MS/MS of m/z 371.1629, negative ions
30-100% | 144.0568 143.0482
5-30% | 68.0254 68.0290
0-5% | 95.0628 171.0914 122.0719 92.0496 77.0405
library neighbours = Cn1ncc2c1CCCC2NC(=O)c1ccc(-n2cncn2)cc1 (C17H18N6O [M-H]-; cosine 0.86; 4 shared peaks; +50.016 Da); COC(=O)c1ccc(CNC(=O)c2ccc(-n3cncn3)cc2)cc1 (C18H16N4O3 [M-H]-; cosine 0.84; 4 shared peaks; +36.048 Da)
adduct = [M-H]-
candidate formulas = C21H20N6O (+0.9 ppm), C18H29FN2OS2 (-1.0 ppm), C12H27Cl2FN8 (-4.8 ppm), C23H26F2S (-5.8 ppm); 80 CHNOPSFCl formulas within 10 ppm
formula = C21H20N6O
fragments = 171.0914 C11H11N2-, 144.0568 C8H6N3-, 122.0719 C6H8N3-, 95.0628 C5H7N2-, 68.0254 C2H2N3-
smiles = Cc1nn(-c2ccccc2)c(C)c1CNC(=O)c1ccc(-n2cncn2)cc1
instrument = Bruker timsTOF Pro 2
collision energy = 60 eV
ccs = 203.4
